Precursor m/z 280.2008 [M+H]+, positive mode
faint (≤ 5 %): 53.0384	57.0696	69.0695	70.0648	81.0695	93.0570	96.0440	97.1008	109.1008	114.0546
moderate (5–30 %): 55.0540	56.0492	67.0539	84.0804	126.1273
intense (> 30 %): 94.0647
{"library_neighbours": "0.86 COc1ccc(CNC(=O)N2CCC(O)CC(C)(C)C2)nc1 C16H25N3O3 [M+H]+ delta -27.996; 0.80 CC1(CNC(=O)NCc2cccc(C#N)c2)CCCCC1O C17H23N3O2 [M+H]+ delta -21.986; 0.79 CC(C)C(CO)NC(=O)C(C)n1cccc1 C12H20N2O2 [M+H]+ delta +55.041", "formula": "C15H25N3O2", "diagnostic_ions": "84.0804 = tetrahydropyridinium (piperidine type)", "rdbe": "5", "groups": "alcohol; urea; piperidine", "smiles": "CCC1(CO)CCN(C(=O)NCc2cccn2C)CC1", "instrument": "Orbitrap ID-X", "collision_energy": "60% (normalized)"}
